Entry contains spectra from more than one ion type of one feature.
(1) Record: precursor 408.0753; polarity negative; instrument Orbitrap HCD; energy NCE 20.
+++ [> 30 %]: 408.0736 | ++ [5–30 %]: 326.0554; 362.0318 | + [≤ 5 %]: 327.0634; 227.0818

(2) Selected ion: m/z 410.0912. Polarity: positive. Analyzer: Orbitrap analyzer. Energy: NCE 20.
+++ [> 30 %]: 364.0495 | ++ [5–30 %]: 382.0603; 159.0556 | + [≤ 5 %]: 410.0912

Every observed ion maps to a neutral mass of 409.0826 from 408.0753 as [M-H]-; 409.0839 from 410.0912 as [M+H]+.
Formula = C21H16ClN3O4
Smiles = CCOC(=O)c1c(Nc2ccccc2Cl)oc(C=C2C=Nc3ncccc32)c1O
Name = Cdc7-IN-1
